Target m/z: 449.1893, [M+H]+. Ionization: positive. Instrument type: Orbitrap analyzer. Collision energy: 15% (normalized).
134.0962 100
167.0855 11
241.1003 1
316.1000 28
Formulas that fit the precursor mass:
C26H28N2O3S (-0.1 ppm), C18H38ClO6PS (+1.1 ppm), C12H30Cl2N10O4 (-1.9 ppm), C14H31F2N6O4PS (-2.9 ppm); 102 CHNOPSFCl formulas within 5 ppm
Formula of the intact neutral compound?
C26H28N2O3S
Which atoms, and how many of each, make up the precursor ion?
C26H29N2O3S+
The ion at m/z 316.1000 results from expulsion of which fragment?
C9H11N
Putative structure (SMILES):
O=C(CC(c1ccccc1)c1ccccc1)NCCS(=O)(=O)N1CCc2ccccc2C1
